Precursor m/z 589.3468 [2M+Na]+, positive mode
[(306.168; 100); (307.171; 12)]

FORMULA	C15H25NO4
FRAGMENTS	306.168 C15H25NNaO4+
INSTRUMENT	Bruker timsTOF Pro 2
COLLISION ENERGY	40 eV
CCS	229.9
